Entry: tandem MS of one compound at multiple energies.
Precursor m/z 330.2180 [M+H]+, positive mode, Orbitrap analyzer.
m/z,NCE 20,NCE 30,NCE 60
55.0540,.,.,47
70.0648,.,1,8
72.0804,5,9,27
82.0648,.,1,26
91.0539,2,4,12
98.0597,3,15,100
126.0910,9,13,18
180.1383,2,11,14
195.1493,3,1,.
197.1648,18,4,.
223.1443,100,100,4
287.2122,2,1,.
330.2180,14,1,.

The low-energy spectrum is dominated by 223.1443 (C12H19N2O2+), the high-energy spectrum by 98.0597 (C5H8NO+).
{"fragments": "223.1443 C12H19N2O2+, 197.1648 C11H21N2O+, 180.1383 C11H18NO+, 126.0910 C7H12NO+, 98.0597 C5H8NO+, 91.0539 C7H7+, 82.0648 C5H8N+, 72.0804 C4H10N+", "formula": "C19H27N3O2", "smiles": "O=C(CC1CCN(C(=O)NCc2ccccc2)CC1)N1CCCC1"}
